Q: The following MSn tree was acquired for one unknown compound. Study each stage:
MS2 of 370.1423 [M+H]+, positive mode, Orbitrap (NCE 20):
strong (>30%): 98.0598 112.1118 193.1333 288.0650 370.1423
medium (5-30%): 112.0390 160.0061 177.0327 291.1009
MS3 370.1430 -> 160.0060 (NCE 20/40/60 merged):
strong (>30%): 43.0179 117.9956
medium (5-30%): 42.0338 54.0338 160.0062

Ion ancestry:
C16H24N3O5S+ -(C11H18N2O2)-> C5H6NO3S+
Empirical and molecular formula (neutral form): C16H23N3O5S
SMILES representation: Cc1noc(C)c1S(=O)(=O)NC(=O)C1CC(=O)N(C2CCCCC2)C1
